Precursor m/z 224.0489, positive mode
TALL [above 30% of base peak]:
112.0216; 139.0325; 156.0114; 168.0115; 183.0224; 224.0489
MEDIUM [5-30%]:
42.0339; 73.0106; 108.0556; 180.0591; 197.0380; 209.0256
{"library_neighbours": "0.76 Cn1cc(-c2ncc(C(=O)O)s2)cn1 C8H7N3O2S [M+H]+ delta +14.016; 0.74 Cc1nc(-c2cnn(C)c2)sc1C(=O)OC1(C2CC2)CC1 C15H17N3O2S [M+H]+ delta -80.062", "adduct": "[M+H]+", "neutral_mass": "223.0415", "formula": "C9H9N3O2S", "fragments": "209.0256 C8H7N3O2S+, 180.0591 C8H10N3S+", "smiles": "Cc1nc(-c2cnn(C)c2)sc1C(=O)O", "instrument": "Orbitrap ID-X", "collision_energy": "NCE 45%"}
